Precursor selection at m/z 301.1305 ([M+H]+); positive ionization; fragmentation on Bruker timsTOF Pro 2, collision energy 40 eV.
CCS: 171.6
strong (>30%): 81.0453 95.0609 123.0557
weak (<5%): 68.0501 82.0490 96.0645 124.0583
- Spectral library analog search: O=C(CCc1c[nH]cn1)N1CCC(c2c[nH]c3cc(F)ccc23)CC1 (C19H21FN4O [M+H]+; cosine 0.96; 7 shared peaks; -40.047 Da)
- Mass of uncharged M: 300.1222
- Possible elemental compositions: C12H23ClF2N2S (-2.1 ppm), C13H21N2O4P (-2.2 ppm), C14H21ClN2O3 (-2.8 ppm), C15H16N4O3 (+3.3 ppm); 37 CHNOPSFCl formulas within 10 ppm
- Molecular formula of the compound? C15H16N4O3
- Title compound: 3-(2,4-dimethoxyphenyl)-5-[2-(1H-imidazol-4-yl)ethyl]-1,2,4-oxadiazole
- Write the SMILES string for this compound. COc1ccc(-c2noc(CCc3c[nH]cn3)n2)c(OC)c1
